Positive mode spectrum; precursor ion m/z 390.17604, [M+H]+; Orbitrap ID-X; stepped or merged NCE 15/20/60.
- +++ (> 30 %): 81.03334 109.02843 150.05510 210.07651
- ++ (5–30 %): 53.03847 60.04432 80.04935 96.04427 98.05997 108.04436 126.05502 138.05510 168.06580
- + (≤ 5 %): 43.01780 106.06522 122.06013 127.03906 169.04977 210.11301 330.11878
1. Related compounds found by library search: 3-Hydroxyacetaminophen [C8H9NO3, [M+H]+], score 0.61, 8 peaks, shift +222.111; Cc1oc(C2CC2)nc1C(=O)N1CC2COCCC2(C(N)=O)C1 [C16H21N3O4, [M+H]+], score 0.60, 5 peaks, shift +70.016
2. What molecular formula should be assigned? C17H27NO9
3. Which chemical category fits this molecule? Organic oxygen compounds > Organooxygen compounds > Carbohydrates and carbohydrate conjugates
4. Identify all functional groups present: ester, amide
5. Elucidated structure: CC(=O)NC1C(OC(C)C)OC(COC(C)=O)C(OC(C)=O)C1OC(C)=O
